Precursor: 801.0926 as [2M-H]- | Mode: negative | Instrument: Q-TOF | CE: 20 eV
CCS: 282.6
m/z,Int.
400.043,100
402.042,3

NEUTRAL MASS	401.0504
FORMULA	C18H15N3O4S2
